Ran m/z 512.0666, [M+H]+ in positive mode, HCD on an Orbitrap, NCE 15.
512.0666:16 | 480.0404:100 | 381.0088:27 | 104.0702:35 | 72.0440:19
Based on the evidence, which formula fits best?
C19H18ClF4N3O5S
Functional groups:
ester, amide, methoxy, thioether, benzene ring, pyrimidine, trifluoromethyl
Which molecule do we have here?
Tiafenacil
2D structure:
COC(=O)CCNC(=O)C(C)Sc1cc(-n2c(=O)cc(C(F)(F)F)n(C)c2=O)c(F)cc1Cl
